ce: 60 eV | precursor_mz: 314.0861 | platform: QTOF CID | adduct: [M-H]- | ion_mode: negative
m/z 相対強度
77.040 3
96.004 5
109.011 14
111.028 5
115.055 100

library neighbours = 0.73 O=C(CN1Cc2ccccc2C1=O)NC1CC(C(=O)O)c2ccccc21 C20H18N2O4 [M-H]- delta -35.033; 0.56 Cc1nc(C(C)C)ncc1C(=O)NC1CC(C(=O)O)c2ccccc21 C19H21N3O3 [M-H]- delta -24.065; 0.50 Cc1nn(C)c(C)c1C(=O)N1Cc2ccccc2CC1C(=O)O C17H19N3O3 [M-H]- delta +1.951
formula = C17H17NO3S
fragments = 115.055 C9H7-, 111.028 C6H7S-, 109.011 C6H5S-, 96.004 C5H4S-
name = 3-[2-(5-methylthiophen-2-yl)acetamido]-2,3-dihydro-1H-indene-1-carboxylic acid
smiles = Cc1ccc(CC(=O)NC2CC(C(=O)O)c3ccccc32)s1
